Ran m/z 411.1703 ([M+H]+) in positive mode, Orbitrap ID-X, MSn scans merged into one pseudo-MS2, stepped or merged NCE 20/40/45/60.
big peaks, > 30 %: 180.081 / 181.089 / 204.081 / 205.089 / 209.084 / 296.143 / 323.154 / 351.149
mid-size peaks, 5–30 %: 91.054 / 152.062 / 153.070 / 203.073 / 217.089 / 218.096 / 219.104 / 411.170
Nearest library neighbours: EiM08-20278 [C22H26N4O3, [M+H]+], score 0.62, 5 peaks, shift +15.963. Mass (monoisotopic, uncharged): 410.1630. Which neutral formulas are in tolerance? C26H22N2O3 (0.0 ppm), C18H26N4O5S (+1.5 ppm), C14H30F3N2O4PS (+3.5 ppm), C20H33Cl2FOS (+4.2 ppm), C13H26F4N4O4S (+4.7 ppm); 74 CHNOPSFCl formulas within 5 ppm. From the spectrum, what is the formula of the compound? C26H22N2O3. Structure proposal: c1c(-c2ccccc2)nc2ccccc2c1C(=O)NC(Cc1ccccc1)C(=O)OC.
